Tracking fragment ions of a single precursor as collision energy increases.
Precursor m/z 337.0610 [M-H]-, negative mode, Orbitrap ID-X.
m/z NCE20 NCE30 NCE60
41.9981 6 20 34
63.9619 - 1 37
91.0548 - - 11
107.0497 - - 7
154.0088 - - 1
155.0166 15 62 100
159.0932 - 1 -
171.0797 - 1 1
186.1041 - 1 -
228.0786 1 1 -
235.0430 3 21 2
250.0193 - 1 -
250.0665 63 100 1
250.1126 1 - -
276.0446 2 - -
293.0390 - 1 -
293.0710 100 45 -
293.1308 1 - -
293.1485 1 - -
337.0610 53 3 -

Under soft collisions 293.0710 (C12H13N4O3S-) leads; under hard collisions 155.0166 (C7H7O2S-) leads.
What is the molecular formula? C13H14N4O5S
Output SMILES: Cc1cc(S(=O)(=O)Nc2cnn(CC(N)=O)c2)ccc1C(=O)O
